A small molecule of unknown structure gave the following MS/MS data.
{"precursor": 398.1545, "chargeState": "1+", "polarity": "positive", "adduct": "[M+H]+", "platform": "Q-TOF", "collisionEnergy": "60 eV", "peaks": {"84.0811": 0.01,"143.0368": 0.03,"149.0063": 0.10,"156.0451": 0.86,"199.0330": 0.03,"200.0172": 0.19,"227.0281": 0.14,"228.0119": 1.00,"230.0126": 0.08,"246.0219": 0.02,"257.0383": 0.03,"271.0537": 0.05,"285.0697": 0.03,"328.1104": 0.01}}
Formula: C21H23N3O3S
Smiles: CC(C)C(=O)N1CCCN(C(=O)c2csc(-c3cc4ccccc4o3)n2)CC1
Name: 1-{4-[2-(1-benzofuran-2-yl)-1,3-thiazole-4-carbonyl]-1,4-diazepan-1-yl}-2-methylpropan-1-one
